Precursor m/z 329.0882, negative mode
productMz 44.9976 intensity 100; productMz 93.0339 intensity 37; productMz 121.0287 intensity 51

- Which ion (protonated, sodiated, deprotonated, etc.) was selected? [M+HCOO]-
- Exact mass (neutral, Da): 284.0896
- Formula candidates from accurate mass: C10H16F3N2O2P (-0.5 ppm), C9H12F4N4O2 (+1.3 ppm), C13H16O7 (+1.4 ppm), C10H17FO8 (-2.6 ppm), C14H12N4O3 (-3.3 ppm); 16 CHNOPSFCl formulas within 5 ppm
- Deduce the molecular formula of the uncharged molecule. C13H16O7
- What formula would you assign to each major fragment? 44.9976 CHO2-
- Compound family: Organic oxygen compounds > Organooxygen compounds
- Classification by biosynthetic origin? Shikimates and Phenylpropanoids > Phenolic acids (C6-C1) > Simple phenolic acids
- Tentative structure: O=Cc1ccccc1OC1OC(CO)C(O)C(O)C1O
- What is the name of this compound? Helicin
- Organisms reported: Crepis foetida
- Which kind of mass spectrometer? Orbitrap ID-X
- Collision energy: NCE 60
